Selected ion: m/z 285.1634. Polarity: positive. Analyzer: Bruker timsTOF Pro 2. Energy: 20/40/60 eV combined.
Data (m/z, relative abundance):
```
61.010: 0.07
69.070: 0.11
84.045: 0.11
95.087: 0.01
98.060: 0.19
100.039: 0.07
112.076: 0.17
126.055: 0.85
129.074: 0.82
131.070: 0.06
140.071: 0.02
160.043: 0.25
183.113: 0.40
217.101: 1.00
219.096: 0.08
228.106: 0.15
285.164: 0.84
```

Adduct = [M+H]+
Formula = C14H24N2O2S
Smiles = N(CCSC1CCCC1)C(=O)C1CC(=O)N(CC)C1
